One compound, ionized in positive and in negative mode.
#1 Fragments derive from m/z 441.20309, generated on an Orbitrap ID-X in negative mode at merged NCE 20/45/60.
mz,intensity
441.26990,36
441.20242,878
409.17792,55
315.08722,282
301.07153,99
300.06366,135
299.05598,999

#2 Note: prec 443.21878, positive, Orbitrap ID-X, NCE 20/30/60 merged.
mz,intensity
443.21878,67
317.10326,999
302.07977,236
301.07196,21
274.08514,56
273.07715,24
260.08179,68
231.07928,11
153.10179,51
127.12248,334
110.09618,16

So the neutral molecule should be 442.2104 from 441.20309 as [M-H]-, 442.2115 from 443.21878 as [M+H]+.
1. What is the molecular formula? C25H26N6O2
2. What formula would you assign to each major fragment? from the [M-H]- precursor, 409.17792 C24H21N6O-; 315.08722 C18H11N4O2-; 301.07153 C17H9N4O2-; 300.06366 C17H8N4O2-; 299.05598 C17H7N4O2-
3. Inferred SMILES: C#Cc1cccc(Nc2ncnc3cc(OC)c(NC(=O)N4CC5CCN(C)C5C4)cc23)c1
4. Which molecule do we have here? Theliatinib
